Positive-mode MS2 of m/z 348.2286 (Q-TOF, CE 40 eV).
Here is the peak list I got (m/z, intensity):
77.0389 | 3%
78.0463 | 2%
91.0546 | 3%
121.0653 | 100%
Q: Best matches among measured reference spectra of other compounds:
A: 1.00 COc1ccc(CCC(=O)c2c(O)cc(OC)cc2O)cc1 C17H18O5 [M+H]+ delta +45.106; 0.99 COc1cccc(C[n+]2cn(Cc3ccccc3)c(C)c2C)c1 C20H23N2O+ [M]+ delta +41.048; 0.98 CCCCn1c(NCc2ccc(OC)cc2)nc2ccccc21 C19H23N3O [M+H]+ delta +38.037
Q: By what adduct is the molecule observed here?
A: [M+H]+
Q: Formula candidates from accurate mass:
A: C19H29N3O3 (+1.2 ppm), C16H30FN3O4 (-2.0 ppm), C17H34NO4P (-3.5 ppm), C17H26FN7 (-5.9 ppm), C17H28F3N3O (+8.3 ppm); 19 CHNOPSFCl formulas within 10 ppm
Q: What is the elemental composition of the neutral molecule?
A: C19H29N3O3
Q: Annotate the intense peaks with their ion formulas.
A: 121.0653 C8H9O+
Q: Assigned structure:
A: C(CNC(=O)CC1CCCC1)NC(=O)N(C)Cc1ccc(OC)cc1
Q: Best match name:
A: 2-cyclopentyl-N-[2-({[(4-methoxyphenyl)methyl](methyl)carbamoyl}amino)ethyl]acetamide
